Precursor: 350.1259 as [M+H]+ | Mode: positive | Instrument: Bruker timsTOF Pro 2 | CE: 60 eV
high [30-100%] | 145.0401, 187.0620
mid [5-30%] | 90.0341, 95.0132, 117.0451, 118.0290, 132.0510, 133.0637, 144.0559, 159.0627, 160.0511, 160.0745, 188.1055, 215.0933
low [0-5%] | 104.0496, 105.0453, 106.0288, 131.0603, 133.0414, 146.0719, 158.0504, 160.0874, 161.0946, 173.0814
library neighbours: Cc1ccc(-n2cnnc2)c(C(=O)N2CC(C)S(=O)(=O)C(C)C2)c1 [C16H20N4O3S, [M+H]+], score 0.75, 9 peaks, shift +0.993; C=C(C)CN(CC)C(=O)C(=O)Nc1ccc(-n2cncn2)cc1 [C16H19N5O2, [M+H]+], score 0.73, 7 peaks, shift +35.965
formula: C18H15N5O3
precursor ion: C18H16N5O3+
fragments: 215.0933 C11H11N4O+, 187.0620 C9H7N4O+, 90.0341 C6H4N+
smiles: CCn1cnnc1-c1cccc(NC(=O)c2cc(-c3ccco3)on2)c1
name: N-[3-(4-ethyl-4H-1,2,4-triazol-3-yl)phenyl]-5-(furan-2-yl)-1,2-oxazole-3-carboxamide
